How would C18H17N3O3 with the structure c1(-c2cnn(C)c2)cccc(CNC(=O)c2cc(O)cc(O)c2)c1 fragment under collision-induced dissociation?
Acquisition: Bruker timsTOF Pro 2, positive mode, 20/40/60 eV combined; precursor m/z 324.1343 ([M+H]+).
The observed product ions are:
      m/z     Abund
 103.0546        13
 128.0584         7
 130.0654        15
 137.0238         9
 143.0732         8
 144.0811        18
 155.0611        14
 156.0682        12
 171.0922        73
 324.1347       100
